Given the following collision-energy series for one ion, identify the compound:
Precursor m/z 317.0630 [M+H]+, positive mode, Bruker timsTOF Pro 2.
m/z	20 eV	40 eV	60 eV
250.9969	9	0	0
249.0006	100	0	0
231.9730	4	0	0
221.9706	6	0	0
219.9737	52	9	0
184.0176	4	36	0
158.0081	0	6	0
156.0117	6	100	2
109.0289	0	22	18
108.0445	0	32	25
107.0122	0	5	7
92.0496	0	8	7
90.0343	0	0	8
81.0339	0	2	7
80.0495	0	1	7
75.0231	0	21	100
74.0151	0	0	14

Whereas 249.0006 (C7H9N2O4S2+) is the most intense fragment under gentle conditions, 75.0231 (C6H3+) prevails under harsh ones.
Fragments: 249.0006 C7H9N2O4S2+, 219.9737 C6H6NO4S2+, 156.0117 C6H6NO2S+, 75.0231 C6H3+, 74.0151 C6H2+
Formula: C12H16N2O4S2
Smiles: c1ccc(S(=O)(=O)N2CC=C(C)CC2)cc1S(N)(=O)=O
